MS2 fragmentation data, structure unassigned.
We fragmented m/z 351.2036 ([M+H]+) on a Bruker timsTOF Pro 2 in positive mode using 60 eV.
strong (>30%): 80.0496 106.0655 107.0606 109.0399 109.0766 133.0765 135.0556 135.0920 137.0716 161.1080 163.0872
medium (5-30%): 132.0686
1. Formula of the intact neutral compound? C17H26N4O4
2. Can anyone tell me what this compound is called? 4-[1-ethyl-3-(oxan-4-yl)-1H-pyrazole-4-carbonyl]-N-methylmorpholine-2-carboxamide
3. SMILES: C1CC(c2nn(CC)cc2C(=O)N2CCOC(C(=O)NC)C2)CCO1
